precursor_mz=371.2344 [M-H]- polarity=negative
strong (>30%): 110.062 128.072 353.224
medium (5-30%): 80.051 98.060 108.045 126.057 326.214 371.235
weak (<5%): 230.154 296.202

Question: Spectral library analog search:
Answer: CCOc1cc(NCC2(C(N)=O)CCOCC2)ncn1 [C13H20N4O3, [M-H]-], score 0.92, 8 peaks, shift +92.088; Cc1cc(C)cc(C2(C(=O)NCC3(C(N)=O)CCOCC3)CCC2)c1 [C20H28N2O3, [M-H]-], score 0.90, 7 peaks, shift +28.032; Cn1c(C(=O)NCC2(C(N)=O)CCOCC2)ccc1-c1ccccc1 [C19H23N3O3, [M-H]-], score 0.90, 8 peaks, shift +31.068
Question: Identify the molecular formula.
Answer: C22H32N2O3
Question: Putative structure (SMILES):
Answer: CC1(C)CCC(C)(C)c2cc(C(=O)NCC3(C(N)=O)CCOCC3)ccc21
Question: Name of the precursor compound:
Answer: 4-{[(5,5,8,8-tetramethyl-5,6,7,8-tetrahydronaphthalen-2-yl)formamido]methyl}oxane-4-carboxamide
Question: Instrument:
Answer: Bruker timsTOF Pro 2
Question: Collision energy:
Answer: 40 eV
Question: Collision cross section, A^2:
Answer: 202.5
